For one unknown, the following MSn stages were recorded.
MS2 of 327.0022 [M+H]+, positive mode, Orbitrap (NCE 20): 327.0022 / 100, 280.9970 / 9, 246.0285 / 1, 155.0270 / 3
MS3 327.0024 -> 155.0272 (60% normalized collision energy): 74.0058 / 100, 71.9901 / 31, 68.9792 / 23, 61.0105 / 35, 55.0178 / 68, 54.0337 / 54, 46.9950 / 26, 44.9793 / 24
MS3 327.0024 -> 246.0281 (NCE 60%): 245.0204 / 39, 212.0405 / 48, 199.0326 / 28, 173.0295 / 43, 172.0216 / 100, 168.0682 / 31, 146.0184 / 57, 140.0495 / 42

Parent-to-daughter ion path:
C13H12ClN2O2S2+ -(C7H5ClOS)-> C6H7N2OS+
C13H12ClN2O2S2+ -(CH2ClO2)-> C12H10N2S2+
Give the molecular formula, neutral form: C13H11ClN2O2S2. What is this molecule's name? [4-[(4-chlorophenyl)sulfanyl]-2-(methylsulfanyl)-5-pyrimidinyl]acetic acid. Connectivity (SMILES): CSc1ncc(CC(=O)O)c(Sc2ccc(Cl)cc2)n1.
